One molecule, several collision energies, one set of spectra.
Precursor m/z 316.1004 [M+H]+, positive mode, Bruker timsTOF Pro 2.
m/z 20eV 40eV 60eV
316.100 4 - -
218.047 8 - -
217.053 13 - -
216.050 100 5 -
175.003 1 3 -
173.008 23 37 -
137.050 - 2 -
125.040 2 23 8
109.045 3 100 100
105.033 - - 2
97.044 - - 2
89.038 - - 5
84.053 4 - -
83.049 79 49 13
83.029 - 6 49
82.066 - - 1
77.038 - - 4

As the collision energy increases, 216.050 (C9H11FNO2S+) gives way to 109.045 (C7H6F+) as the dominant ion.
Note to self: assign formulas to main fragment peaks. 216.050 C9H11FNO2S+; 173.008 C7H6FO2S+; 109.045 C7H6F+; 83.049 C5H7O+. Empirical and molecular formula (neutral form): C14H18FNO4S. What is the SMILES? Cc1cccc(S(=O)(=O)N2CCOCC23CCOC3)c1F.
